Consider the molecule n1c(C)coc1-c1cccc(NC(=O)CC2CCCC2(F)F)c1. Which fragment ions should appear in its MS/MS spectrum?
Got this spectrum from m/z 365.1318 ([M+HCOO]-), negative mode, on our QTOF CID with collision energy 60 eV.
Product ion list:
```
  x=105.033 y=126 "C7H5O-"
  x=117.046 y=211
  x=158.050 y=123
  x=173.072 y=1000 "C10H9N2O-"
  x=206.088 y=175
  x=236.128 y=131
  x=251.085 y=270
  x=251.091 y=187
```
